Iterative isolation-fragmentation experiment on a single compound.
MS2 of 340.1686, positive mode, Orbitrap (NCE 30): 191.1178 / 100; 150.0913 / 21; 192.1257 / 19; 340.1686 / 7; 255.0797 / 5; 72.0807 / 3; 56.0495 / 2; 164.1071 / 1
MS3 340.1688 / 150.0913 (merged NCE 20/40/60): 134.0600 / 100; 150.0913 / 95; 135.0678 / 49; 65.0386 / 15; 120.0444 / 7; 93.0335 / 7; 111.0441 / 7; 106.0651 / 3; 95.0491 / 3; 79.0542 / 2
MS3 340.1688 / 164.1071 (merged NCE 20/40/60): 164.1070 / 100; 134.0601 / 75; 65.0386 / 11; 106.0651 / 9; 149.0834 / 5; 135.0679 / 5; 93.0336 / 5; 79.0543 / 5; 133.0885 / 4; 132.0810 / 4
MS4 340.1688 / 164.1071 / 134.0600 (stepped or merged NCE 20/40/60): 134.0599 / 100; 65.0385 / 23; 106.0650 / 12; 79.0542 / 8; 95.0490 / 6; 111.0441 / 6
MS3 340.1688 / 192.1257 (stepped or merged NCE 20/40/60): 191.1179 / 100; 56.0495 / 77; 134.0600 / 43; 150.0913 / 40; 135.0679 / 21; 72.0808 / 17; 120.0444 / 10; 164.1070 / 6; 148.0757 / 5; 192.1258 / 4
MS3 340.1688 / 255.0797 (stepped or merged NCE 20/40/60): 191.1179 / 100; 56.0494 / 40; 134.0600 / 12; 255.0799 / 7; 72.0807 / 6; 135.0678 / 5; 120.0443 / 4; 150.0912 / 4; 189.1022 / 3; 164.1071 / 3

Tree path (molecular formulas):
C16H26N3O3S+, minus C7H14N2O2S gives C9H12NO+
C16H26N3O3S+, minus C6H12N2O2S gives C10H14NO+, minus C2H6 gives C8H8NO+
C16H26N3O3S+, minus C5H10NO2S gives C11H16N2O+
C16H26N3O3S+, minus C5H11N gives C11H15N2O3S+
1. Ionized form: [M+H]+
2. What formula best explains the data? C16H25N3O3S
3. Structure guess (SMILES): O(C)c1ccccc1N1CCN(S(=O)(=O)N2CCC(C)C2)CC1
